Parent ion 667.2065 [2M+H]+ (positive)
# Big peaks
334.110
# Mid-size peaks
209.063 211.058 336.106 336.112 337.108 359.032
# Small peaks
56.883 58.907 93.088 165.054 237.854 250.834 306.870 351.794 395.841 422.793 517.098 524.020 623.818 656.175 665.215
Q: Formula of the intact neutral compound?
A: C15H16ClN5O2
Q: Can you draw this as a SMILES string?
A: CN1C(=O)CCC1C(=O)Nc1nc(-c2ccccc2Cl)nn1C
Q: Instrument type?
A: Bruker timsTOF Pro 2
Q: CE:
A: 40 eV
Q: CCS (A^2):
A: 235.4
